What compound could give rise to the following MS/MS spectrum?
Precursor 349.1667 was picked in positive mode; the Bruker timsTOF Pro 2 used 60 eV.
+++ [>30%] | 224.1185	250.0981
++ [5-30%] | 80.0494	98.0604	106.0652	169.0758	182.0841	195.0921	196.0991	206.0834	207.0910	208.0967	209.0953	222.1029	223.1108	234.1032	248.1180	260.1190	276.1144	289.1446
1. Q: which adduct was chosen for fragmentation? [M+H]+
2. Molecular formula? C20H20N4O2
3. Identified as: N-[3-(1-methyl-1H-1,3-benzodiazol-2-yl)phenyl]-2-oxopiperidine-4-carboxamide
4. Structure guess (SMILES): Cn1c(-c2cccc(NC(=O)C3CCNC(=O)C3)c2)nc2ccccc21
